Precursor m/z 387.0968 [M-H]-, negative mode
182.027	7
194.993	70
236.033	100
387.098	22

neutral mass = 388.1028
formula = C18H20N4O2S2
smiles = CC(Sc1nnc(Cc2cccs2)n1C1CC1)C(=O)NCc1ccco1
instrument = Bruker timsTOF Pro 2
collision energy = stepped 20/40/60 eV
ccs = 189.4
